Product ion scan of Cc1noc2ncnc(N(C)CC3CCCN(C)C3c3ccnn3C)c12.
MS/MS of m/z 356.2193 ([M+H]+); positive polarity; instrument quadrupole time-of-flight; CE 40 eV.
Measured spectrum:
strong (>30%): 177.078 [C8H9N4O+]
medium (5-30%): 95.061 [C5H7N2+] 96.057 97.089 [C6H11N+] 110.097 [C7H12N+] 135.091 [C8H11N2+] 192.150 [C11H18N3+]
weak (<5%): 69.045 [C3H5N2+] 83.061 [C4H7N2+] 93.045 [C5H5N2+] 96.081 [C6H10N+] 107.025 107.063 150.067 161.108 [C10H13N2+]
